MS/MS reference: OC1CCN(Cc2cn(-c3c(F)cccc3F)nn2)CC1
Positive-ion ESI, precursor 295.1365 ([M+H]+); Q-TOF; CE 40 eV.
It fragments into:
strong (>30%): 114.0919 [C6H12NO+] 140.0311 166.0469
medium (5-30%): 94.0654 [C6H8N+] 126.0343 146.0406 154.0408 195.0733
CCS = 169.1
